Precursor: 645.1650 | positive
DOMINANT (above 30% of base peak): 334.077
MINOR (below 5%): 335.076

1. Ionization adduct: [2M+Na]+
2. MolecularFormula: C14H12F3N3O2
3. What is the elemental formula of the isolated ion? C28H24F6N6NaO4+
4. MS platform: Bruker timsTOF Pro 2
5. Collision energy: 40 eV
6. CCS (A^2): 249.7
